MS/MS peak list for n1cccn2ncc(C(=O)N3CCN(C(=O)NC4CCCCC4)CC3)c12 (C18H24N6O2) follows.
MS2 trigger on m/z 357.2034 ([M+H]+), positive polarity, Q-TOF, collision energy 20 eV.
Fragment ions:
> 30 %: [146.0355; 232.1200]
5–30 %: [262.0900; 357.2031]
Collision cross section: 188.6
